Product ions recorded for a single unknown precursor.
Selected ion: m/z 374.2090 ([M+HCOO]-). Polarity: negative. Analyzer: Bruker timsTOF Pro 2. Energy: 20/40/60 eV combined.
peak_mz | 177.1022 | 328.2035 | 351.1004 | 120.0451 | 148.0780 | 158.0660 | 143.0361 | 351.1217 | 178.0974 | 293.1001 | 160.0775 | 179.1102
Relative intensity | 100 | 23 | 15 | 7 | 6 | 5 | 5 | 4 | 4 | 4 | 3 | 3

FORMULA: C19H27N3O2
SMILES: O=C(NCC1(C2CC2)CCC1)N1CCN(c2cccc(O)c2)CC1
